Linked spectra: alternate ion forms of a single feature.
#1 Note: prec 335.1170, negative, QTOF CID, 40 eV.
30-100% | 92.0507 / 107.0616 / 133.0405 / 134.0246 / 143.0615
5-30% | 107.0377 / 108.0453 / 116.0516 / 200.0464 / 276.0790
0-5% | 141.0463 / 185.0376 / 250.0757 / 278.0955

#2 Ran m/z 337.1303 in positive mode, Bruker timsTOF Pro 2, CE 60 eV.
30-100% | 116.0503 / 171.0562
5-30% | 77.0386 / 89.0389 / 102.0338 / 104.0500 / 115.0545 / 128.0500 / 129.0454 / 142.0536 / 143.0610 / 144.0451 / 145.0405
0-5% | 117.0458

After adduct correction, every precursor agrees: 336.1243 from 335.1170 as [M-H]-; 336.1230 from 337.1303 as [M+H]+.
Q: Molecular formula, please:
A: C18H16N4O3
Q: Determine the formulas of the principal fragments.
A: from the [M+H]+ precursor, 171.0562 C10H7N2O+, 144.0451 C9H6NO+, 116.0503 C8H6N+, 89.0389 C7H5+, 77.0386 C6H5+
Q: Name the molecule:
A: N-[3-(carbamoylmethoxy)phenyl]-1-phenyl-1H-pyrazole-4-carboxamide
Q: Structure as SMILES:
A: NC(=O)COc1cccc(NC(=O)c2cnn(-c3ccccc3)c2)c1
